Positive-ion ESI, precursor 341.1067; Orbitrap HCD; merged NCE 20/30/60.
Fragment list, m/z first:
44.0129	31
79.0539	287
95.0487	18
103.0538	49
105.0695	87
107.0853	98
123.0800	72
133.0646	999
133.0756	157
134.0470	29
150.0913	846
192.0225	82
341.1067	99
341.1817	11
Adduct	[M+H]+
Neutral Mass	340.0994
Fragments	150.0913 C9H12NO+; 133.0646 C9H9O+; 107.0853 C8H11+; 105.0695 C8H9+; 79.0539 C6H7+
Formula	C17H16N4O2S
Rdbe	12
Smiles	CCc1ccc(C(=O)NC(=S)Nc2ccc3[nH]c(=O)[nH]c3c2)cc1
